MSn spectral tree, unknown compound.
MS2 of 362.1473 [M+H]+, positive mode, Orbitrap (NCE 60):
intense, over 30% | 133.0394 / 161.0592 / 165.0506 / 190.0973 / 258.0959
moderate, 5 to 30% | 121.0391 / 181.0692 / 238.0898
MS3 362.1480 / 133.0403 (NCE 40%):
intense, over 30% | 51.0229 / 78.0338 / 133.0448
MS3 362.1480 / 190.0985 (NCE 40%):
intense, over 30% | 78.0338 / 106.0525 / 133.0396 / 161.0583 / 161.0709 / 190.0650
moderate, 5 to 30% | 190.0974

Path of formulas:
C19H19F3N3O+, minus C12H14F3N gives C7H5N2O+
C19H19F3N3O+, minus C9H7F3 gives C10H12N3O+
FORMULA	C19H18F3N3O
SMILES	O=C(NC1CC1)c1ccc(N2CCc3cccc(C(F)(F)F)c3C2)nc1
